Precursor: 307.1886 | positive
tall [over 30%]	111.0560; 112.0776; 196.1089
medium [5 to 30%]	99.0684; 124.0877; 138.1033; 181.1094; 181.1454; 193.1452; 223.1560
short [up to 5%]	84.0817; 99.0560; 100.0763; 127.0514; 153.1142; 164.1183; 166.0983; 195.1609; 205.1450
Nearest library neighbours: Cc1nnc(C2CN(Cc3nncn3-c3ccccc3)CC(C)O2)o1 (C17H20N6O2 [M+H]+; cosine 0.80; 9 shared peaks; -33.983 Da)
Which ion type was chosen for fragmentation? [M+H]+
MolecularFormula: C14H22N6O2
Annotate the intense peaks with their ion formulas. 223.1560 C11H19N4O+, 196.1089 C9H14N3O2+, 193.1452 C10H17N4+, 181.1454 C9H17N4+, 138.1033 C7H12N3+, 124.0877 C6H10N3+, 112.0776 C6H10NO+, 111.0560 C5H7N2O+
Class-specific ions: 100.0763 = methylene-morpholinium
Structure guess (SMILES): Cc1nnc(C2CN(Cc3n[nH]c(C(C)C)n3)CC(C)O2)o1
Instrument: Bruker timsTOF Pro 2
Which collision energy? 40 eV
CCS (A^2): 169.6
